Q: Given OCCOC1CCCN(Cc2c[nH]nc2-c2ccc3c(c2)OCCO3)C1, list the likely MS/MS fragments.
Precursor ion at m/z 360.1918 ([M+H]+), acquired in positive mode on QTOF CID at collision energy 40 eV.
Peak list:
| m/z | rel. int. | ion |
|---|---|---|
| 84.082 | 8 | C5H10N+ |
| 146.118 | 7 | C7H16NO2+ |
| 159.056 | 6 | C9H7N2O+ |
| 187.051 | 2 | C10H7N2O2+ |
| 188.071 | 12 |  |
| 198.056 | 4 | C12H8NO2+ |
| 215.082 | 100 | C12H11N2O2+ |
